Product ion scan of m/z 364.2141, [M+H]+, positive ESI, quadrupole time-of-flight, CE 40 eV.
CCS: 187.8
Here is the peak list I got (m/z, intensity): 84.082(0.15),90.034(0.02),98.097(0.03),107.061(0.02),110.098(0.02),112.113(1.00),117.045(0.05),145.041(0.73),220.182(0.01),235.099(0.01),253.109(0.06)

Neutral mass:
363.2059
Report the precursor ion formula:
C21H26N5O+
Peak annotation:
253.109 C14H13N4O+; 145.041 C8H5N2O+; 117.045 C7H5N2+; 112.113 C7H14N+; 84.082 C5H10N+
Q: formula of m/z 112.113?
C7H14N+
The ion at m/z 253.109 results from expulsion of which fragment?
C7H13N
Which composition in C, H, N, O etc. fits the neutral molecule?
C21H25N5O
Total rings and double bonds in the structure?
12
Substructure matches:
amide, tertiary amine, benzene ring, pyridine, pyrrolidine, pyrazole
Deduced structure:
CCN1CCCC1CN(Cc1ccncc1)C(=O)c1cccc2cn[nH]c12
Identity:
N-[(1-ethylpyrrolidin-2-yl)methyl]-N-[(pyridin-4-yl)methyl]-1H-indazole-7-carboxamide
